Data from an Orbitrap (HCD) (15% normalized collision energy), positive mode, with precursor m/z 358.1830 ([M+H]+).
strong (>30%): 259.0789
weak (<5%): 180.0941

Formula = C21H27NO2S
Smiles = Cc1ccc(C(NC2CCCCC2)c2cccc(S(C)(=O)=O)c2)cc1
